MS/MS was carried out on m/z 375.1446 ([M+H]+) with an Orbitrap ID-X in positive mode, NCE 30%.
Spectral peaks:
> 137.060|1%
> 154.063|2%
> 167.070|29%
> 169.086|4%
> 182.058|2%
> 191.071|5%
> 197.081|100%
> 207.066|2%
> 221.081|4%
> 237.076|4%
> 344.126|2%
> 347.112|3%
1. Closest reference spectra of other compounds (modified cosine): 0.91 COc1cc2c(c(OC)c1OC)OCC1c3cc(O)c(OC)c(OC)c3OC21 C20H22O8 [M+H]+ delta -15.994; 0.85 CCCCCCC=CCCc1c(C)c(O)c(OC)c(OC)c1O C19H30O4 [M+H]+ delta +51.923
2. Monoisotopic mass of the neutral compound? 374.1366
3. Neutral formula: C20H22O7
4. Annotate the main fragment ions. 237.076 C12H13O5+; 221.081 C12H13O4+; 197.081 C10H13O4+; 191.071 C11H11O3+; 167.070 C9H11O3+
5. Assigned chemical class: Furanoisoflavonoids
6. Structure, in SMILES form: COc1cc2c(cc1OC)C1Oc3c(cc(OC)c(OC)c3OC)C1CO2
7. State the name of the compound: 2,3,8,9,10-pentamethoxy-6a,11a-dihydro-6H-[1]benzofuro[3,2-c]chromene
